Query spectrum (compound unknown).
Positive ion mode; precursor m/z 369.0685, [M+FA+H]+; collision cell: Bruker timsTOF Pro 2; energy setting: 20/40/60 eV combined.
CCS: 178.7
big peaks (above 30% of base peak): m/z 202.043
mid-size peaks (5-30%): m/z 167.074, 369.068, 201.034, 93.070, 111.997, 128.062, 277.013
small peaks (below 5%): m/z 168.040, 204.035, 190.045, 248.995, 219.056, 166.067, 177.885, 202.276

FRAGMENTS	202.043 C12H9ClN+; 128.062 C10H8+; 93.070 C7H9+
FORMULA	C15H15ClN2O2S
SMILES	O=S1(=O)CCCN1Cc1cccc(-c2cc(Cl)ccn2)c1
